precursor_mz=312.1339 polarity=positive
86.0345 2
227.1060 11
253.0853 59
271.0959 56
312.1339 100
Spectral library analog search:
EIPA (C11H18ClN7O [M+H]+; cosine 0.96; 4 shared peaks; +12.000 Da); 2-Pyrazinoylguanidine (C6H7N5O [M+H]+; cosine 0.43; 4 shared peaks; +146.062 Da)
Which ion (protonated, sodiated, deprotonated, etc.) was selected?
[M+H]+
Identify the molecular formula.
C12H18ClN7O
What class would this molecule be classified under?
Organoheterocyclic compounds > Diazines > Pyrazines
SMILES:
Nc1nc(N2CCCCCC2)c(Cl)nc1C(=O)N=C(N)N
Which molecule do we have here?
n,n-hexamethyleneamiloride
Instrument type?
Orbitrap ID-X
Collision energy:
NCE 20%
